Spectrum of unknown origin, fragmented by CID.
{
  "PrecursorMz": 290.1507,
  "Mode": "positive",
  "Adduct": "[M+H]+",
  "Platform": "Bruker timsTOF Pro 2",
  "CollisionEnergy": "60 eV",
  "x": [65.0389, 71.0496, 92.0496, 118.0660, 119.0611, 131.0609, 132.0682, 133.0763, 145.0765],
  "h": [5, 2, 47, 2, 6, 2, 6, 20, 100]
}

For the [M+H]+ case the neutral comes to 290.1507 - 1.0073 = 289.1434 Da.
formula_candidates=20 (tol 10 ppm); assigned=C15H19N3O3; error=+2.7 ppm; rdbe=8
Formulas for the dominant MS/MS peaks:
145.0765 C9H9N2+, loss of C6H11NO3
133.0763 C8H9N2+, loss of C7H11NO3
132.0682 C8H8N2+, loss of C7H12NO3
119.0611 C7H7N2+, loss of C8H13NO3
92.0496 C6H6N+, loss of C9H14N2O3
65.0389 C5H5+, loss of C10H15N3O3
These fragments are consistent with N-[2-(1H-1,3-benzodiazol-2-yl)ethyl]-4-hydroxyoxane-4-carboxamide, C15H19N3O3 (O=C(NCCc1nc2ccccc2[nH]1)C1(O)CCOCC1).
